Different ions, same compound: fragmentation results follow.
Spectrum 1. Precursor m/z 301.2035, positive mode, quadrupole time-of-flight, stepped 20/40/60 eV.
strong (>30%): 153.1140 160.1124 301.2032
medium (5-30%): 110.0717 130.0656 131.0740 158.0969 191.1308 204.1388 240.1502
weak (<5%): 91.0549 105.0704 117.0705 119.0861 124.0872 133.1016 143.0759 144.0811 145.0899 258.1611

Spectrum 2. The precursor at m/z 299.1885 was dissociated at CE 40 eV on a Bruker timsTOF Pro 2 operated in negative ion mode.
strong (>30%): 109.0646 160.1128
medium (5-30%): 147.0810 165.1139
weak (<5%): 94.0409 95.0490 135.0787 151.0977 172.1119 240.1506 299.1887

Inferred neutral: 300.1962 from 301.2035 as [M+H]+, 300.1958 from 299.1885 as [M-H]-
FORMULA	C17H24N4O
FRAGMENTS	from the [M-H]- precursor, 165.1139 C8H13N4-, 160.1128 C11H14N-, 151.0977 C7H11N4-, 147.0810 C10H11O-, 94.0409 C4H4N3-
SMILES	n1[nH]c(CC)nc1CN1CCOC(c2ccc(CC)cc2)C1
NAME	4-[(5-ethyl-1H-1,2,4-triazol-3-yl)methyl]-2-(4-ethylphenyl)morpholine
